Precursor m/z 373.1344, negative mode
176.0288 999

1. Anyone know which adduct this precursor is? [M-H]-
2. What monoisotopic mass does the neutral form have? 374.1413
3. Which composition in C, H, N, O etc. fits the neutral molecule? C18H22N4O3S
4. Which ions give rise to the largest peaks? 176.0288 C8H6N3S-
5. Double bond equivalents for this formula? 10
6. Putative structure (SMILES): COC(=O)CC1(NC(=O)Nc2nc(-c3ccccc3)ns2)CCCCC1
7. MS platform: Bruker timsTOF Pro 2
8. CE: 40 eV
9. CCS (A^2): 195.8
